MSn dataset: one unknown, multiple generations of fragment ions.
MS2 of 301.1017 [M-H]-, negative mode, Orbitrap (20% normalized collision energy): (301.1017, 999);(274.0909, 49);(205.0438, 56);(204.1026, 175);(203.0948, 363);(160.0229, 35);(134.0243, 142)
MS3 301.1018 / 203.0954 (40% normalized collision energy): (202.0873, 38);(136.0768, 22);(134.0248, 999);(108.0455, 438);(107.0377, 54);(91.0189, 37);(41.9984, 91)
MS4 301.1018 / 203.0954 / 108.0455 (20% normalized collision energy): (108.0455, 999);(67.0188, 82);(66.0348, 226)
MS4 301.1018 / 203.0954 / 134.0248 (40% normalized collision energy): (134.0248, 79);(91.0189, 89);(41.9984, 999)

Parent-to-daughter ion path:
C16H17N2O2S-, minus C4H4NS gives C12H13NO2-, minus C6H7O gives C6H6NO-
C16H17N2O2S-, minus C4H4NS gives C12H13NO2-, minus C5H9 gives C7H4NO2-
Q: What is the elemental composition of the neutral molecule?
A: C16H18N2O2S
Q: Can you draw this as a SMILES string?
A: O=C(Nc1cccc(OCc2cscn2)c1)C1CCCC1
